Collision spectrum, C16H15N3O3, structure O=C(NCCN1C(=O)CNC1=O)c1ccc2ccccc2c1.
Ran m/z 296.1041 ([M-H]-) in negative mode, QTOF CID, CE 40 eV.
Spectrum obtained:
99.0205,100 [C3H3N2O2-] 127.0547,5 [C10H7-] 213.1037,5 [C13H13N2O-]
Ion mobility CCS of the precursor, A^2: 172.8
